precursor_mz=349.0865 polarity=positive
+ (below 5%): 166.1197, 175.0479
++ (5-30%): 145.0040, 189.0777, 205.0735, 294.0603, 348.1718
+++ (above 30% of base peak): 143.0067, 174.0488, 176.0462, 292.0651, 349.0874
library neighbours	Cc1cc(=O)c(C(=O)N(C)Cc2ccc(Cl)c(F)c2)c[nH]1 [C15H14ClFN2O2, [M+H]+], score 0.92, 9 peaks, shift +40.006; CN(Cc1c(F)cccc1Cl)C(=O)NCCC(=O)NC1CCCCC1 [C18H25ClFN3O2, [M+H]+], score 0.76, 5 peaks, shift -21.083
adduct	[M+H]+
formula	C16H14ClFN4O2
smiles	CN(Cc1ccc(Cl)c(F)c1)C(=O)c1cnc2c(cnn2C)c1O
instrument	Bruker timsTOF Pro 2
collision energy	20 eV
ccs	180.6
